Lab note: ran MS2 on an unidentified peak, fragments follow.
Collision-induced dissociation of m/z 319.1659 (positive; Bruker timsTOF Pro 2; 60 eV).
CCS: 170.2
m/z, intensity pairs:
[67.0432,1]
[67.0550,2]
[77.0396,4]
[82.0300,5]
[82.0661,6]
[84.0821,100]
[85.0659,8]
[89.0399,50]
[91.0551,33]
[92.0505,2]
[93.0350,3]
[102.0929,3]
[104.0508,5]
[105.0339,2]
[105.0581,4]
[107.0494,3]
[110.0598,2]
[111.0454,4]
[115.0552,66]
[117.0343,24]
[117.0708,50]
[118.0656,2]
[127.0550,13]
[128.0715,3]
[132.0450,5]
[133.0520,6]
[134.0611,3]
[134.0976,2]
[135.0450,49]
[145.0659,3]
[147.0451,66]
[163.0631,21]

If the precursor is [M+H]+, then M = 319.1659 - 1.0073 = 318.1586 Da.
Within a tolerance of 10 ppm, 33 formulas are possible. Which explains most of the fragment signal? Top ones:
C8H24FN6O4P +1.7 ppm, 50%
C17H22N2O4 +2.1 ppm, 69%
C11H23N6O3P +5.3 ppm, 44%
C15H19FN6O -5.7 ppm, 57%
C15H21F3N2O2 +9.8 ppm, 47%
Flag: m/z 147.0451 has no C15H19FN6O-derived formula; C17H22N2O4 gives C9H7O2+.
Fragment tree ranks C17H22N2O4 first (+2.1 ppm, RDBE 8).
Diagnostic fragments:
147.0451 C9H7O2+, loss of C8H16N2O2
117.0708 C9H9+, loss of C8H14N2O4
115.0552 C9H7+, loss of C8H16N2O4
89.0399 C7H5+, loss of C10H18N2O4
84.0821 C5H10N+, loss of C12H13NO4; tetrahydropyridinium (piperidine type)
Result: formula C17H22N2O4, SMILES O=C(NCC1(c2ccc3c(c2)OCO3)CC1)N1CCCC(O)C1
